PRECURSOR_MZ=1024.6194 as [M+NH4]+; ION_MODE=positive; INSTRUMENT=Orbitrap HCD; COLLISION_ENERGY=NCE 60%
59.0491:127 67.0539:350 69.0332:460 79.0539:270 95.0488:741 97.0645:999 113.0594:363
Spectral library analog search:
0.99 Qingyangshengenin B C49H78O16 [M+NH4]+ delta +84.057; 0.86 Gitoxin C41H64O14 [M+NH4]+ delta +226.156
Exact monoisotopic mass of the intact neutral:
1006.5865
What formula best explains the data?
C54H86O17
Which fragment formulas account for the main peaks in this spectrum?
113.0594 C6H9O2+, 97.0645 C6H9O+, 95.0488 C6H7O+, 69.0332 C4H5O+, 67.0539 C5H7+
Unsaturation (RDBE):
12
Elucidated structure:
CC=C(C)C(=O)OC1CC2C(CC=C3CC(OC4CC(OC)C(OC5CC(OC)C(OC6CC(OC)C(OC7CC(OC)C(O)C(C)O7)C(C)O6)C(C)O5)C(C)O4)CCC32C)C2(O)CCC(C(C)=O)C12C
What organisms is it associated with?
Hoodia gordonii
